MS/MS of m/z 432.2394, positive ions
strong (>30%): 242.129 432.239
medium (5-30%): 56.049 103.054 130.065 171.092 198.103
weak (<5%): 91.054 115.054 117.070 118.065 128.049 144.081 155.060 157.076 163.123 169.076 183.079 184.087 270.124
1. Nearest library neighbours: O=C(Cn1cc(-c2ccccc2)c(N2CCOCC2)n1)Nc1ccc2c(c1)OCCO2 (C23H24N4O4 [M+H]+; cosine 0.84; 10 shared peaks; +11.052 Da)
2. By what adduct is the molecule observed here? [M+H]+
3. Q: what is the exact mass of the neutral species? 431.2321
4. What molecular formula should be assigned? C25H29N5O2
5. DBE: 14
6. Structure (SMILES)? c1cccc(-c2cn(CC(=O)N3CCN(c4ccccc4)CC3)nc2N2CCOCC2)c1
7. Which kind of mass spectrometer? Orbitrap ID-X, MSn scans merged into one pseudo-MS2
8. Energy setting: merged NCE 20/40/45/60
